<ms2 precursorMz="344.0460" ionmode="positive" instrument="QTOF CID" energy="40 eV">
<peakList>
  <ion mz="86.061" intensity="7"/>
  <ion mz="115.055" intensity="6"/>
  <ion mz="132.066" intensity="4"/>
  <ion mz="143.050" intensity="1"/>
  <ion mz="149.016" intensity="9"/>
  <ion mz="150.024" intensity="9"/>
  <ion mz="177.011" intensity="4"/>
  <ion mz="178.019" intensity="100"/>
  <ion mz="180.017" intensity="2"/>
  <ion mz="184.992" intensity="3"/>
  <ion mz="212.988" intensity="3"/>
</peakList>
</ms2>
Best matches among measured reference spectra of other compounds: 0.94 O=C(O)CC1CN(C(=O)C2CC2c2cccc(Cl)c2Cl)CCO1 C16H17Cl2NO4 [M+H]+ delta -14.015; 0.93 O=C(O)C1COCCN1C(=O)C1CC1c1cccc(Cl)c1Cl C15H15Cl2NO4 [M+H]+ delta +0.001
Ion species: [M+H]+
State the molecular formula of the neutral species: C15H15Cl2NO4
What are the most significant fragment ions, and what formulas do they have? 150.024 C9H7Cl+, 149.016 C9H6Cl+, 86.061 C4H8NO+
Product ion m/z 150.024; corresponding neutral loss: C6H9ClNO4
What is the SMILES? O=C(O)C1COCCN1C(=O)C1CC1c1ccc(Cl)c(Cl)c1
